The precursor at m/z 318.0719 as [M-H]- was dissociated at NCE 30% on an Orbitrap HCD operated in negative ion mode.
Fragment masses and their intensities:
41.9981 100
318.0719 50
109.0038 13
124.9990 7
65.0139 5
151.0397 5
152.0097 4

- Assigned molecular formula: C14H13N3O6
- Which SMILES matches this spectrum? COc1ccc(C=Cc2[nH]c(=O)[nH]c(=O)c2[N+](=O)[O-])cc1OC
- Identified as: S.pombe lumazine synthase-IN-1
